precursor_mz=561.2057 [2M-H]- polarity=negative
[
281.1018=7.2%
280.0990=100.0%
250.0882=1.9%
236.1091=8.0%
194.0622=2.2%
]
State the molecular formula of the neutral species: C14H16FNO4
Note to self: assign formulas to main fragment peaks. 280.0990 C14H15FNO4-, 236.1091 C13H15FNO2-
Assigned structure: c1(F)cc(C(C)N2CC(C(=O)O)CC2=O)ccc1OC
Instrument: Bruker timsTOF Pro 2
Collision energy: 20/40/60 eV combined
CCS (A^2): 219.9
